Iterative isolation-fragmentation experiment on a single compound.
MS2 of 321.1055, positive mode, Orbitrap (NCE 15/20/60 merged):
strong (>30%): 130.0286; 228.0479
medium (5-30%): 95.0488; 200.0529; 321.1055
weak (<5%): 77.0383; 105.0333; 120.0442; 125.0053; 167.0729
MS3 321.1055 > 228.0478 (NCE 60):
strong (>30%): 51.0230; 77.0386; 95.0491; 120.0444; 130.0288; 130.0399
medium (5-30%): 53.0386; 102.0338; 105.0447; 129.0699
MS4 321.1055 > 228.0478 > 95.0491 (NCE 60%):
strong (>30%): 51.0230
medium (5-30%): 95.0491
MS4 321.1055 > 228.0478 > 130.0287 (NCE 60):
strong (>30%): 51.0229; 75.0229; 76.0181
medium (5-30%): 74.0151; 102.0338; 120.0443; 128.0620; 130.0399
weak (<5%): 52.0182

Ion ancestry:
C19H17N2OS+ -(C6H7N)-> C13H10NOS+ -(C5H6S)-> C8H4NO+
Which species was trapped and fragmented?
[M+H]+
Proposed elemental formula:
C19H16N2OS
Which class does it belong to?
Diazanaphthalenes / Benzodiazines
What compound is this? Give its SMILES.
Cc1ccc(C2Nc3ccccc3C(=O)N2c2ccccc2)s1
